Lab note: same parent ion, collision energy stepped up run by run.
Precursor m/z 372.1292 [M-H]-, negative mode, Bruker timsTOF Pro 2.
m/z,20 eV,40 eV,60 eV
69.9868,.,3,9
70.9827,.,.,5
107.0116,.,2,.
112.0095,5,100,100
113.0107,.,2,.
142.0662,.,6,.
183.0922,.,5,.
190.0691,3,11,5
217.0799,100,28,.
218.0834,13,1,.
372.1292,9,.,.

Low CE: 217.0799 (C12H13N2S-) most intense. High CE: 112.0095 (C4H4N2S-) most intense.
Q: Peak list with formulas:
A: 217.0799 C12H13N2S-; 190.0691 C11H12NS-; 112.0095 C4H4N2S-
Q: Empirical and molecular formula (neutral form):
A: C18H20FN5OS
Q: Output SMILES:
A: Cc1cccc(Cc2sc(NC(=O)Nc3cnn(CCF)c3)nc2C)c1
